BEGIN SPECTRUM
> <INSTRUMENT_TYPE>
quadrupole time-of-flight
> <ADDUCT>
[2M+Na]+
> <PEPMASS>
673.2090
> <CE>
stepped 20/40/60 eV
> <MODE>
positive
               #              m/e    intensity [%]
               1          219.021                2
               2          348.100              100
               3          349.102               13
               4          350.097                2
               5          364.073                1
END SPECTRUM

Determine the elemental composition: C14H19N3O4S.
